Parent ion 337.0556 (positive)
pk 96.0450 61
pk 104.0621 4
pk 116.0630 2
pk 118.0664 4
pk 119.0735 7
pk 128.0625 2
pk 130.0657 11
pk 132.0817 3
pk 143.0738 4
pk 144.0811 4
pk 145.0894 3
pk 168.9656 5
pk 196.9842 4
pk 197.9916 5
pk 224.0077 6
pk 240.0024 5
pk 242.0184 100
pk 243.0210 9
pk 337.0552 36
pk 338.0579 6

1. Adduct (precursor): [M+H]+
2. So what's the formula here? C15H17BrN2O2
3. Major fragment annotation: 242.0184 C10H13BrNO+, 130.0657 C9H8N+, 96.0450 C5H6NO+
4. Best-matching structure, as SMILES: Cc1oncc1CN1CCOC(c2cccc(Br)c2)C1
5. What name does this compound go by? 2-(3-bromophenyl)-4-[(5-methyl-1,2-oxazol-4-yl)methyl]morpholine
6. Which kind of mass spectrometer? Bruker timsTOF Pro 2
7. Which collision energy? stepped 20/40/60 eV
8. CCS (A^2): 175.6
